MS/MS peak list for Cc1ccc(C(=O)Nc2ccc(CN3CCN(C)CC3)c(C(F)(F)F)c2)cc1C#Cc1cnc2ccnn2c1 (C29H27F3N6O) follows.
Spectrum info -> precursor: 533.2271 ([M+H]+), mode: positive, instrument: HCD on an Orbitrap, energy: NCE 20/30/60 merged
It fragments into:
strong (>30%): 101.1070 [C5H13N2+] 260.0820 [C16H10N3O+]
medium (5-30%): 99.0914 [C5H11N2+] 166.0652 178.0652 205.0761 231.0791 232.0870 [C15H10N3+] 250.0974
weak (<5%): 58.0651 [C3H8N+] 139.0542 192.0681 433.1285 [C24H16F3N4O+] 533.2285 [C29H28F3N6O+]
